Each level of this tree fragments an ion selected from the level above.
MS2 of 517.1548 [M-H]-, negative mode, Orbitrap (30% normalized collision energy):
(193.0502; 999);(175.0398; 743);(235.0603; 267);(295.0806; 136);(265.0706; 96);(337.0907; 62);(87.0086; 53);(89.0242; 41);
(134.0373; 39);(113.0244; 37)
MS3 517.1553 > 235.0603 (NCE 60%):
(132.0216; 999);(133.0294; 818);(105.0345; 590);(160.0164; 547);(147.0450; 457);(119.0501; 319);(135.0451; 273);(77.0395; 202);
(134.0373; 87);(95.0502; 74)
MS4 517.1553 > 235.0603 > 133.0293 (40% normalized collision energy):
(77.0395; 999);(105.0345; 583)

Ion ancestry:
C22H29O14- -(C10H18O9)-> C12H11O5- -(C4H6O3)-> C8H5O2-
Question: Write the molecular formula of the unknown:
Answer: C22H30O14
Question: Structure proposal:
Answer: O(CC1OC(OC2(CO)OC(CO)C(O)C2O)C(O)C(O)C1O)C(=O)C=Cc1ccc(O)c(OC)c1
Question: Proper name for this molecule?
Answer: Arillatose B
